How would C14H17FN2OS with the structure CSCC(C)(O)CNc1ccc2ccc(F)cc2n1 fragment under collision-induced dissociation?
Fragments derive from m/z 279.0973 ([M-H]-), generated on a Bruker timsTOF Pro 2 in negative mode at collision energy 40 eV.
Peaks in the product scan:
68.0270,5% C4H4O-
134.0407,15%
146.0404,12% C9H5FN-
161.0528,33% C9H6FN2-
175.0681,100% C10H8FN2-
217.0770,23% C12H10FN2O-
Ion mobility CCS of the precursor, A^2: 163.7
